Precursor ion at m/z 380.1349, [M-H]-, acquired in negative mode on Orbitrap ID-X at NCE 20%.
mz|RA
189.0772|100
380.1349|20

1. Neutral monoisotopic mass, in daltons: 381.1437
2. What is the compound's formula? C19H19N5O4
3. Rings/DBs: 13
4. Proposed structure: [nH]1ccc2nc3c(c(=O)n12)CN(C(=O)Nc1ccc(C(=O)OCC)cc1)CC3
